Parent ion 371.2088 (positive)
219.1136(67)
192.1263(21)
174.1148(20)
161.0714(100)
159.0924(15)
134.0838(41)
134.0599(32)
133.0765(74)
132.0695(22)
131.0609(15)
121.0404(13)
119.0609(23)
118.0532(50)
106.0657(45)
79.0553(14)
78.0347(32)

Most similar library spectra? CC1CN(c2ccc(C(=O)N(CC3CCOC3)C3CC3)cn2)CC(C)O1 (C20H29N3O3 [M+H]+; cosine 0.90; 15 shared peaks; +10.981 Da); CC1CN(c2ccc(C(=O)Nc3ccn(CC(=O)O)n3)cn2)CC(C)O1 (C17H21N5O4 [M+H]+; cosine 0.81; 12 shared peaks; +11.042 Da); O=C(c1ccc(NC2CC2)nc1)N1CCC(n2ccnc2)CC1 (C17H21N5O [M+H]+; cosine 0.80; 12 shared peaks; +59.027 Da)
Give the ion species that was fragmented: [M+H]+
Suggest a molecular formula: C20H26N4O3
Q: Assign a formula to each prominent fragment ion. 219.1136 C12H15N2O2+, 161.0714 C9H9N2O+, 133.0765 C8H9N2+, 118.0532 C7H6N2+, 106.0657 C7H8N+
Enter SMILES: Cc1cc(C2CCCN2C(=O)c2ccc(N3CC(C)OC(C)C3)nc2)on1
Which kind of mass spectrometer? Bruker timsTOF Pro 2
Which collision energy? 60 eV
CCS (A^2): 192.6
